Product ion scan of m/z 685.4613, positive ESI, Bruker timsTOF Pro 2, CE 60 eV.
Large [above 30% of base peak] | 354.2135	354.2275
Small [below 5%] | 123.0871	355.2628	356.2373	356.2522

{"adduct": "[2M+Na]+", "neutral_mass": "331.2372", "formula": "C18H29N5O"}
